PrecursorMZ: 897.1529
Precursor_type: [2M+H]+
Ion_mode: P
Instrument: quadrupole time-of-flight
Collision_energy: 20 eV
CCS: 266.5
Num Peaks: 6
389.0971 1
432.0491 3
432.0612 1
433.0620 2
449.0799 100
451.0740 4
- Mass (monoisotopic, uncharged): 448.0721
- Provide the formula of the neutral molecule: C18H17ClN6O4S
- Degrees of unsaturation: 13
